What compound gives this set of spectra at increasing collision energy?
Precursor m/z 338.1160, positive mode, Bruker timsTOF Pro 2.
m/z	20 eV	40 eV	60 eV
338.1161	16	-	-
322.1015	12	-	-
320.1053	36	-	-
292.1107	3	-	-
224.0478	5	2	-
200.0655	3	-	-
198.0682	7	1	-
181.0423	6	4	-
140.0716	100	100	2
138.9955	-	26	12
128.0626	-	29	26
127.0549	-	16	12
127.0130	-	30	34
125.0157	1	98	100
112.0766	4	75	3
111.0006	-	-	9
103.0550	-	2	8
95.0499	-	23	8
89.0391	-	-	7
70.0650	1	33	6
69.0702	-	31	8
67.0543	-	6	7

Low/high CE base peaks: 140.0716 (C7H10NO2+) / 125.0157 (C7H6Cl+).
Which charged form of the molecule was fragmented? [M+H]+. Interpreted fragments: 320.1053 C17H19ClNO3+, 140.0716 C7H10NO2+, 128.0626 C10H8+, 127.0549 C10H7+, 125.0157 C7H6Cl+, 112.0766 C6H10NO+, 95.0499 C6H7O+, 70.0650 C4H8N+. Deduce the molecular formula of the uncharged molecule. C17H20ClNO4. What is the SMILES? O=C(O)CC1(CC(=O)N2CCC(O)C2c2ccc(Cl)cc2)CC1. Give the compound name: rac-2-(1-{2-[(2R,3R)-2-(4-chlorophenyl)-3-hydroxypyrrolidin-1-yl]-2-oxoethyl}cyclopropyl)acetic acid.
